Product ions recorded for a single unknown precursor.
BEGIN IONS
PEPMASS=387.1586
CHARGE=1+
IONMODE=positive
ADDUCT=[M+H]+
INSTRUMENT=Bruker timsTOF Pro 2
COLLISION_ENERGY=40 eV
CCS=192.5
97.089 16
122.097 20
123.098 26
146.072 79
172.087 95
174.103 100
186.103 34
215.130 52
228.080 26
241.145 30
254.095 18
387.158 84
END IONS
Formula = C20H23ClN4O2
Smiles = c1cccc2nnc(C3CCCN(CC(O)COc4ccc(Cl)cc4)C3)n12
